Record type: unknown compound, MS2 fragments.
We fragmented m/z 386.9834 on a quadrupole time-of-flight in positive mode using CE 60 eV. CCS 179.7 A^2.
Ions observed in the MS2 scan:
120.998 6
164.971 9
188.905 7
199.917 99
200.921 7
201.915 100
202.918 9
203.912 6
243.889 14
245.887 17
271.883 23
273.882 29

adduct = [M+H]+
neutral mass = 385.9758
precursor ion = C14H16BrN2O2S2+
fragments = 271.883 C8H3BrNOS2+; 243.889 C7H3BrNS2+; 164.971 C7H3NS2+
formula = C14H15BrN2O2S2
rdbe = 8
groups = amide; thiophene; thiazole; aryl bromide
smiles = CC1(NC(=O)c2csc(-c3ccc(Br)s3)n2)CCOCC1
